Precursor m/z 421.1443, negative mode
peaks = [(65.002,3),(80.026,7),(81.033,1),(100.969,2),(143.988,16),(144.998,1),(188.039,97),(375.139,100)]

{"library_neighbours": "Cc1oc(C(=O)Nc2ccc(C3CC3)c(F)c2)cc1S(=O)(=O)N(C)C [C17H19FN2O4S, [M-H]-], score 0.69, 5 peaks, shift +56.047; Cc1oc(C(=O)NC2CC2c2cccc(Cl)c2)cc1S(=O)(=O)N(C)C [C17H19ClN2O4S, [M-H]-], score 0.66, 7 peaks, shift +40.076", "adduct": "[M+HCOO]-", "candidate_formulas": "C19H24N2O4S (+1.1 ppm), C14H22F2N6O2S (-8.5 ppm), C13H29O10P (-9.9 ppm); 109 CHNOPSFCl formulas within 10 ppm", "formula": "C19H24N2O4S", "fragments": "375.139 C19H23N2O4S-; 188.039 C7H10NO3S-; 143.988 C5H4O3S-", "smiles": "Cc1oc(C(=O)NCC2(c3ccccc3)CCC2)cc1S(=O)(=O)N(C)C", "instrument": "Bruker timsTOF Pro 2", "collision_energy": "stepped 20/40/60 eV", "ccs": "213.4"}
